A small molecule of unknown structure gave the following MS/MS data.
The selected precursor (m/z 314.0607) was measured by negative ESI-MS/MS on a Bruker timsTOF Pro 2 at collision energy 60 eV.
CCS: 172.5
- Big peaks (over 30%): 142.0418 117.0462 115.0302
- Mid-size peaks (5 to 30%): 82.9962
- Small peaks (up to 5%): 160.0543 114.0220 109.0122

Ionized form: [M-H]-
Molecular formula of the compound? C15H13N3O3S
Give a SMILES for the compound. O=C(O)CC(NC(=O)c1cccc2cn[nH]c12)c1cccs1
Identified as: 3-[(1H-indazol-7-yl)formamido]-3-(thiophen-2-yl)propanoic acid
